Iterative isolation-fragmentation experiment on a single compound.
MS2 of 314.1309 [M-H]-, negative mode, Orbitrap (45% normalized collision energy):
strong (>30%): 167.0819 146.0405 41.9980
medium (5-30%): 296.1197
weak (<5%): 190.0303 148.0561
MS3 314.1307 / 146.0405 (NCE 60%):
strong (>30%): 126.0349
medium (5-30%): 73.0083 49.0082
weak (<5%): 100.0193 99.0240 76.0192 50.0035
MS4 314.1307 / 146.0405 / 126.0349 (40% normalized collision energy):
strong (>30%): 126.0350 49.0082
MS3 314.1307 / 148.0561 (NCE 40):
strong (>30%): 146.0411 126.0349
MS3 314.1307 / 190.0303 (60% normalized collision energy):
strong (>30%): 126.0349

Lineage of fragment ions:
C17H17FN3O2-, minus C8H12N2O2 gives C9H5FN-, minus FH gives C9H4N-
C17H17FN3O2-, minus C8H10N2O2 gives C9H7FN-
{"formula": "C17H18FN3O2", "smiles": "NC(=O)C1(NC(=O)c2cnc3ccc(F)cc3c2)CCCCC1"}
